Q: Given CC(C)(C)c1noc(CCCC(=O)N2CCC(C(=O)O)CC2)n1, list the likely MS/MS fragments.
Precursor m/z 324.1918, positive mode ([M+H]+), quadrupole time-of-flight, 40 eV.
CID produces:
198.113 100%
130.087 24%
112.076 23%
84.081 8%
226.108 8%
156.067 4%
139.051 4%
128.071 3%
110.060 3%
CCS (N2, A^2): 180.4
